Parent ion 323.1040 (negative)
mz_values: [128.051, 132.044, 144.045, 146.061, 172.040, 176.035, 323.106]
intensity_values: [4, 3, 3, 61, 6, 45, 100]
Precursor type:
[M-H]-
Possible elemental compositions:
C18H16N2O4 (+0.8 ppm), C16H18F2N2OS (+1.5 ppm), C14H12N8O2 (+9.1 ppm), C10H17FN4O7 (+9.7 ppm); 63 CHNOPSFCl formulas within 10 ppm
Determine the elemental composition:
C18H16N2O4
Ion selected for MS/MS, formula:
C18H15N2O4-
What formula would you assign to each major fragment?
176.035 C9H6NO3-; 172.040 C10H6NO2-; 146.061 C9H8NO-; 144.045 C9H6NO-; 128.051 C9H6N-
Structure, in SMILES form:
C(NC(=O)C1CC(=O)Nc2ccccc21)c1ccc(C(=O)O)cc1
Instrument:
Bruker timsTOF Pro 2
Collision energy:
20 eV
Collision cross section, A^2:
169.1
